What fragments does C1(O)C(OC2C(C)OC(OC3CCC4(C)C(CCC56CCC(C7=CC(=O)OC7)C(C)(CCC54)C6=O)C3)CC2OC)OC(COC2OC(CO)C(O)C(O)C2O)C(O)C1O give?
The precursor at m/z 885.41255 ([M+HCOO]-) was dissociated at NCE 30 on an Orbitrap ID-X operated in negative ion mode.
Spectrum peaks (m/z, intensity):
59.01339  36 C2H3O2-; 71.01337  89 C3H3O2-
73.02906  26 C3H5O2-; 89.02396  38 C3H5O3-
101.02398  100 C4H5O3-; 113.02410  62 C5H5O3-
119.03462  30 C4H7O4-; 125.02358  18 C6H5O3-
143.03421  18 C6H7O4-; 159.02920  21 C6H7O5-
161.04499  97 C6H9O5-; 323.09671  19 C12H19O10-
